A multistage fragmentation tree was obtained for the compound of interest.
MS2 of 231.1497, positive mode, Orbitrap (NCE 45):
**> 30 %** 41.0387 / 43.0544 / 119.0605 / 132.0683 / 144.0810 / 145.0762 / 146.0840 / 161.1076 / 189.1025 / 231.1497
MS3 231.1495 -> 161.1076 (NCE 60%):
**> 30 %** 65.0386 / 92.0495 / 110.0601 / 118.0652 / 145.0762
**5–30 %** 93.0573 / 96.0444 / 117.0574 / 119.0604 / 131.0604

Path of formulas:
C14H19N2O+ -(C4H6O)-> C10H13N2+
By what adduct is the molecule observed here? [M+H]+. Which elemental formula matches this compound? C14H18N2O. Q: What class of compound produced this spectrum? Pyrazolopyridines. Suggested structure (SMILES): CC(C)C(=O)c1c(C(C)C)nn2ccccc12. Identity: ibudilast.
